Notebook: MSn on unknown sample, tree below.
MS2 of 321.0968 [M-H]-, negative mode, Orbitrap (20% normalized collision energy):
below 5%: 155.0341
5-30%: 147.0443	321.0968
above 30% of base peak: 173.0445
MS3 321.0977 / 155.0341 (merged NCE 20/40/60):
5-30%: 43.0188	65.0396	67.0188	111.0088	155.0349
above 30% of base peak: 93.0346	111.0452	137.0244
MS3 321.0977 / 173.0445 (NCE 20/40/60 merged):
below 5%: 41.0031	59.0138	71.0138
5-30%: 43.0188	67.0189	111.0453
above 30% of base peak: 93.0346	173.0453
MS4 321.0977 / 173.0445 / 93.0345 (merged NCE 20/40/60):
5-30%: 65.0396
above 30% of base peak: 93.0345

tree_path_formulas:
C16H17O7-, minus C9H10O3 gives C7H7O4-
C16H17O7-, minus C9H8O2 gives C7H9O5-, minus CH4O4 gives C6H5O-
formula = C16H18O7
smiles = C(=O)(C=Cc1ccccc1)OC1C(O)CC(O)(C(=O)O)CC1O
name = 4-O-Cinnamoylquinic acid
main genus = Viscum
